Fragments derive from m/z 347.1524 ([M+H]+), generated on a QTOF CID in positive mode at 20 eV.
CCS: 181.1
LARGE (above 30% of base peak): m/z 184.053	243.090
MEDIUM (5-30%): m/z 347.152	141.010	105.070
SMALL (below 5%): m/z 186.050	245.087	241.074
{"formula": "C19H23ClN2O2", "smiles": "CC(c1ccccc1)N(C)C(=O)CN(C)Cc1cc(O)ccc1Cl"}
